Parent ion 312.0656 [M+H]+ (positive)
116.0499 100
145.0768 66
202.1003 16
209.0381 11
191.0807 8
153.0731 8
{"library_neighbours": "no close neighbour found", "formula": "C12H13N3O5S", "rdbe": "8", "groups": "carboxylic acid; amide; nitrile; sulfonamide; benzene ring", "smiles": "c1(CS(=O)(=O)NCC(=O)NCC(=O)O)ccc(C#N)cc1", "instrument": "Bruker timsTOF Pro 2", "collision_energy": "20 eV", "ccs": "179.8"}
